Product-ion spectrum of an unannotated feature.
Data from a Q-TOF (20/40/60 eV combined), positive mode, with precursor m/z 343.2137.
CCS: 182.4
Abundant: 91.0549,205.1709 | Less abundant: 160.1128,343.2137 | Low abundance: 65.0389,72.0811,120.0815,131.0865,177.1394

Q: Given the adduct [M+H]+, what is the neutral mass? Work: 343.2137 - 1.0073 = 342.2064 Da.
Got 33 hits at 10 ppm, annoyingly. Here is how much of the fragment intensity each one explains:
C19H26N4O2 +2.5 ppm, 100%
C14H27ClN8 +5.0 ppm, 100%
C14H24F2N8 -8.1 ppm, 100%
C24H26N2 -9.3 ppm, 100%
Explained-intensity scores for C19H26N4O2 and C24H26N2 are indistinguishable; the molecular formula is C19H26N4O2 (+2.5 ppm, RDBE 9).
Fragment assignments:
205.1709 C13H21N2+, loss of C6H6N2O2
177.1394 C11H17N2+, loss of C8H10N2O2
160.1128 C11H14N+, loss of C8H13N3O2
91.0549 C7H7+, loss of C12H20N4O2; benzyl/tropylium
Answer: 3-(1-benzylpyrrolidin-3-yl)-3-ethyl-1-[(3-methyl-1,2-oxazol-5-yl)methyl]urea; C19H26N4O2; CCN(C(=O)NCc1cc(C)no1)C1CCN(Cc2ccccc2)C1
